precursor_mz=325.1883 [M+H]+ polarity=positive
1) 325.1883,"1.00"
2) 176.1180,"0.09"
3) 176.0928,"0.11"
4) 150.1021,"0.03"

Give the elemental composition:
C16H20N8
Q: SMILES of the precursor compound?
Cc1cc(C)nc(N2CCN(c3ncnc4ncn(C)c34)CC2)n1
MS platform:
Orbitrap ID-X
CE:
NCE 20%
